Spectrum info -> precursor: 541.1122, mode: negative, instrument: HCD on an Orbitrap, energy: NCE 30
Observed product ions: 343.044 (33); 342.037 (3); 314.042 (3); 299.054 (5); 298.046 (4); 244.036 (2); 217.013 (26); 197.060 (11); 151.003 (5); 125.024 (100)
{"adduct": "[M-H]-", "formula": "C30H22O10", "name": "Chamaechromone", "smiles": "O=C(c1c(O)cc(O)cc1O)C(c1coc2cc(O)cc(O)c2c1=O)C(c1ccc(O)cc1)c1ccc(O)cc1"}
